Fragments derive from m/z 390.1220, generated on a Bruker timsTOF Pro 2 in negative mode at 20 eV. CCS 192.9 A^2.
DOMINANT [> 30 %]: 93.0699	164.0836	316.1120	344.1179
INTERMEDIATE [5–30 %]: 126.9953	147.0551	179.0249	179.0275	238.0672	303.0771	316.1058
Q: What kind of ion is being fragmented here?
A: [M+HCOO]-
Q: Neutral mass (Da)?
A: 345.1244
Q: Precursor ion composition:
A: C19H21ClN3O4-
Q: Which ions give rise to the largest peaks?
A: 344.1179 C18H19ClN3O2-; 316.1120 C18H19ClNO2-; 164.0836 C8H10N3O-; 147.0551 C8H7N2O-; 93.0699 C7H9-
Q: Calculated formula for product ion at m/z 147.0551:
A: C8H7N2O-
Q: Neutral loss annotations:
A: CH2O2 (formic acid from the adduct) to 344.1179
Q: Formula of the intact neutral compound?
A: C18H20ClN3O2
Q: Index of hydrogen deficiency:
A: 10
Q: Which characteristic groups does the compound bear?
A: amide, benzene ring, aryl chloride, alkyne
Q: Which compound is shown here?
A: 3-[3-(but-3-yn-1-yl)-3H-diazirin-3-yl]-N-(9-chloro-2,3,4,5-tetrahydro-1-benzoxepin-5-yl)propanamide
Q: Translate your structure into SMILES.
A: C#CCCC1(CCC(=O)NC2CCCOc3c(Cl)cccc32)N=N1
